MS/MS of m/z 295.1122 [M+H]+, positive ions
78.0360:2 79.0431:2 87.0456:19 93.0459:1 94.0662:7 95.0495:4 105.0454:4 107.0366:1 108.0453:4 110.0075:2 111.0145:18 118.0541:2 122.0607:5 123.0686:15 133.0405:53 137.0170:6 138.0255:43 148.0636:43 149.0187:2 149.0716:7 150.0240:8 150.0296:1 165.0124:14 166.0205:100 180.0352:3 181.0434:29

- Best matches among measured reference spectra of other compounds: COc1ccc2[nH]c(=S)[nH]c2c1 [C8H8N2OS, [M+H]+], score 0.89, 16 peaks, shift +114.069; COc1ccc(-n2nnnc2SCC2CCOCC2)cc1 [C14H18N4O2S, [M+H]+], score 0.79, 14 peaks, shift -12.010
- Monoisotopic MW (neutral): 294.1038
- what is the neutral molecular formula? C14H18N2O3S
- Enter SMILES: COc1ccc2nc(SCCC3OCCCO3)[nH]c2c1
- Best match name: 2-{[2-(1,3-dioxan-2-yl)ethyl]sulfanyl}-6-methoxy-1H-1,3-benzodiazole
- MS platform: Bruker timsTOF Pro 2
- Energy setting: 60 eV
- CCS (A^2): 164.7
